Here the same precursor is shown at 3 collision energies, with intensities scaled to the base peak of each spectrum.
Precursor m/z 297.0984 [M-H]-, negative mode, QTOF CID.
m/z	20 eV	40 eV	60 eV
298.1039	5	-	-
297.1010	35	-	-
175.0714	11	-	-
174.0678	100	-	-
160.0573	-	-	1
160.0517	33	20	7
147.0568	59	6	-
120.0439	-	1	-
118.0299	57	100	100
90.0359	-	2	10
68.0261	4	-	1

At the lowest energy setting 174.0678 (C9H8N3O-) is the base peak; at the highest, 118.0299 (C7H4NO-) is.
Q: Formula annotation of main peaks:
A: 174.0678 C9H8N3O-, 160.0517 C8H6N3O-, 118.0299 C7H4NO-, 90.0359 C6H4N-
Q: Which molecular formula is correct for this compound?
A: C15H14N4O3
Q: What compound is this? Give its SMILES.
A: O=C(COc1ccccc1-c1nnc[nH]1)NCc1ccco1
